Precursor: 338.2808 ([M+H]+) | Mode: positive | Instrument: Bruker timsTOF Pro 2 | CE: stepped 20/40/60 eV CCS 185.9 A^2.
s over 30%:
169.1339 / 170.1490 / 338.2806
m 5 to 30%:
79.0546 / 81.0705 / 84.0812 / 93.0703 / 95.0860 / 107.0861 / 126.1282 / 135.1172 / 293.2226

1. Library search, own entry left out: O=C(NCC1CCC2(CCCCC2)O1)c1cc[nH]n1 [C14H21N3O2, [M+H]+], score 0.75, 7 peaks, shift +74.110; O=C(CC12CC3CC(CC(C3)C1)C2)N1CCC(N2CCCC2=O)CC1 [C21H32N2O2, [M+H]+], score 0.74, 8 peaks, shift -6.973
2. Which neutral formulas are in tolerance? C19H35N3O2 (+1.8 ppm), C12H32FN9O (+6.3 ppm), C17H34F3N3 (+9.0 ppm); 8 CHNOPSFCl formulas within 10 ppm
3. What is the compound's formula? C19H35N3O2
4. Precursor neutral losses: C2H7N (dimethylamine or ethylamine) to 293.2226
5. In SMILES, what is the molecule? C1(NC(=O)N2CC(O)CC2C2CCCCC2)CCCC(N(C)C)C1
6. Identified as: 2-cyclohexyl-N-[3-(dimethylamino)cyclohexyl]-4-hydroxypyrrolidine-1-carboxamide
